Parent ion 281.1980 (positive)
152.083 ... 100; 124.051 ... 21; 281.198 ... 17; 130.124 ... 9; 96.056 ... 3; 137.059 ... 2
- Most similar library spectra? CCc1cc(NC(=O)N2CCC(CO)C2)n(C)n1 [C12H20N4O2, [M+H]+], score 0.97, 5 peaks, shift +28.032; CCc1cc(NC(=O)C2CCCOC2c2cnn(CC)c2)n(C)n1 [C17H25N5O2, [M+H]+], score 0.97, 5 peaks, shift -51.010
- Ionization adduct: [M+H]+
- Monoisotopic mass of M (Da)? 280.1899
- Which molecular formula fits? C14H24N4O2
- Peak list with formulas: 152.083 C7H10N3O+; 130.124 C7H16NO+; 124.051 C5H6N3O+
- Predicted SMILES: CCc1cc(NC(=O)N2CCOC(C)(CC)C2)n(C)n1
- Instrument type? Bruker timsTOF Pro 2
- Collision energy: 20/40/60 eV combined
- Collision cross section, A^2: 173.1
